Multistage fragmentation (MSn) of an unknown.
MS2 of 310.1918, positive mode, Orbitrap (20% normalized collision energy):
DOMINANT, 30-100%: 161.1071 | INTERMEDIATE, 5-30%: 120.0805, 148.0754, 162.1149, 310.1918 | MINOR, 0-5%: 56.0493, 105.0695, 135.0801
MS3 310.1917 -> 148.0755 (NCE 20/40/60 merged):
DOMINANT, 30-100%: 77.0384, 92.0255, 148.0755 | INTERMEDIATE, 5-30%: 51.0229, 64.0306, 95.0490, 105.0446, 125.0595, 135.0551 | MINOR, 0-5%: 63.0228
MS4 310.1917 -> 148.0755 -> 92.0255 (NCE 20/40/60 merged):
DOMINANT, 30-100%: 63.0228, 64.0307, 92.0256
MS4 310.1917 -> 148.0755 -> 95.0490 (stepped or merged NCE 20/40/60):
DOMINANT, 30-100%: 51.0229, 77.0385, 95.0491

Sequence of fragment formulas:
C19H24N3O+ -(C10H14N2)-> C9H10NO+ -(C3H6N)-> C6H4O+
C19H24N3O+ -(C10H14N2)-> C9H10NO+ -(C3H3N)-> C6H7O+
Adduct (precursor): [M+H]+. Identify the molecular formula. C19H23N3O. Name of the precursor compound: N-(1-(4-METHOXYPHENYL)ETHYLIDENE)-4-PHENYL-1-PIPERAZINAMINE. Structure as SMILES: COc1ccc(C(C)=NN2CCN(c3ccccc3)CC2)cc1.
